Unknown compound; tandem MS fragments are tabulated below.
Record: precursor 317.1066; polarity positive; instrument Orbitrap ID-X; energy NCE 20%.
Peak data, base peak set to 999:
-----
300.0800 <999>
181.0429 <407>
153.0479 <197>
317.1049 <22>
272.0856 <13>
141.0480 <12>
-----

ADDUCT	[M+H]+
NEUTRAL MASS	316.0994
PRECURSOR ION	C15H17N4O2S+
FORMULA	C15H16N4O2S
GROUPS	amide, nitrile, thioether, furan, pyrimidine
SMILES	Cc1cc(C)nc(SCC(=O)Nc2oc(C)c(C)c2C#N)n1
NAME	N-(3-cyano-4,5-dimethyl-2-furyl)-2-[(4,6-dimethyl-2-pyrimidinyl)sulfanyl]acetamide
